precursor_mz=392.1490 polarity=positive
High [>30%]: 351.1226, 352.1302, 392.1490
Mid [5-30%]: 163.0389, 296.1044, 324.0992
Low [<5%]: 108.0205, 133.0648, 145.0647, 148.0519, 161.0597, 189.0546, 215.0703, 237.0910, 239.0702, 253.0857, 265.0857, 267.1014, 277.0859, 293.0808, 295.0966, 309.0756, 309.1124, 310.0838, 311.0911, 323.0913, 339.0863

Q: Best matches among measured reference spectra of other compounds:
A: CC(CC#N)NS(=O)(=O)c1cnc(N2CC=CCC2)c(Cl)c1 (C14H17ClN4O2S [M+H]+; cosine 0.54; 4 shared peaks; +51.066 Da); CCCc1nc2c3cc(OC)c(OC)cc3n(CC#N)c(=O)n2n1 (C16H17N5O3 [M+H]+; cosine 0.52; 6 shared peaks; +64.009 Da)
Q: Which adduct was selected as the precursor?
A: [M+H]+
Q: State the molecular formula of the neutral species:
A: C23H21NO5
Q: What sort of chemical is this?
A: Isoflav-2-enes
Q: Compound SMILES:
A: CCc1cc2c(=O)c(-c3ccc4c(c3)OCCCO4)c(C)oc2cc1OCC#N
Q: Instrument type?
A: Orbitrap ID-X, MSn scans merged into one pseudo-MS2
Q: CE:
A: stepped or merged NCE 20/40/45/60
